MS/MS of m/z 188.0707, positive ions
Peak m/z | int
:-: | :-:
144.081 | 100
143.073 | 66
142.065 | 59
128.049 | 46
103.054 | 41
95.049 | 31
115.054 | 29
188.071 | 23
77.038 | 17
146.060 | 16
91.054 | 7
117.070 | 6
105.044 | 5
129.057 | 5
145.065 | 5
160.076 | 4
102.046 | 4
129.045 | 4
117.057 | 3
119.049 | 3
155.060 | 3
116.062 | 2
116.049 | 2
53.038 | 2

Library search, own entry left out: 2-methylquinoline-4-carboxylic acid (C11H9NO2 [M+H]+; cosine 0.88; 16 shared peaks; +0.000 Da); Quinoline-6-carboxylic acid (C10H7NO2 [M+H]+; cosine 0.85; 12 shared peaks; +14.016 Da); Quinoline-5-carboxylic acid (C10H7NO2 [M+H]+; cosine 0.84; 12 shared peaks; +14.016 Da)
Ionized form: [M+H]+
Computed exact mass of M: 187.0633
Formula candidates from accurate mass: C11H9NO2 (+0.5 ppm), C6H12F3NS (-4.4 ppm)
What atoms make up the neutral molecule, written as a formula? C11H9NO2
Identify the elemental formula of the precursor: C11H10NO2+
Give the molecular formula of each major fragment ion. 144.081 C10H10N+; 143.073 C10H9N+; 142.065 C10H8N+; 128.049 C9H6N+; 77.038 C6H5+
Annotated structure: Cc1ccc2cc(C(=O)O)ccc2n1
Compound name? 2-methylquinoline-6-carboxylic acid
MS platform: Orbitrap ID-X
Collision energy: NCE 60
